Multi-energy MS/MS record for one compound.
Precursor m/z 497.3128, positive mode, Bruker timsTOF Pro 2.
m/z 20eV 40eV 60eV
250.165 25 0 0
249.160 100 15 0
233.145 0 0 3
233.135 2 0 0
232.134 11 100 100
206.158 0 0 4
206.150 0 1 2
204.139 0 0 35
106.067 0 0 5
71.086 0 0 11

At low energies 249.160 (C14H21N2O2+) dominates the spectrum; 232.134 (C14H18NO2+) does so at high energies.
{"adduct": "[2M+H]+", "fragments": "249.160 C14H21N2O2+, 232.134 C14H18NO2+, 204.139 C13H18NO+, 71.086 C5H11+", "formula": "C14H20N2O2", "smiles": "CCC(C)(C)C(=O)Nc1ccc(C)c(C(N)=O)c1"}
